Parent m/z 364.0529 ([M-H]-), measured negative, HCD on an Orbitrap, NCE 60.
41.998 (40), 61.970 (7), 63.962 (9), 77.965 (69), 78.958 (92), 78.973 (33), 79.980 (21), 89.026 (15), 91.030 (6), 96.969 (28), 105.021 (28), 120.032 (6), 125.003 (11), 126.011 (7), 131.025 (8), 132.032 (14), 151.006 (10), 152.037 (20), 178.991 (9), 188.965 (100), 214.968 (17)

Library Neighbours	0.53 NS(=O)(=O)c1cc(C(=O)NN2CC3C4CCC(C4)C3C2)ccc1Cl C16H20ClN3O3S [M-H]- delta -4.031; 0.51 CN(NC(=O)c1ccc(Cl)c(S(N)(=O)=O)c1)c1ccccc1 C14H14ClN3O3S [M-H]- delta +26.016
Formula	C16H16ClN3O3S
Precursor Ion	C16H15ClN3O3S-
Diagnostic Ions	41.998 = cyanate
Class	Benzenoids > Benzene and substituted derivatives > Benzenesulfonamides
Smiles	CC1Cc2ccccc2N1NC(=O)c1ccc(Cl)c(S(N)(=O)=O)c1
Name	Indapamide
